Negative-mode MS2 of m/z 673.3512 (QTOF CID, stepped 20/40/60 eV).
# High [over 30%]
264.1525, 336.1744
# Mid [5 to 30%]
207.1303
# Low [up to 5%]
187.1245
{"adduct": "[2M-H]-", "formula": "C17H24FN3O3", "fragments": "207.1303 C12H16FN2-", "rdbe": "7", "smiles": "CCN1CCN(c2ccc(C(=O)N(C)CCC(=O)O)cc2F)CC1"}
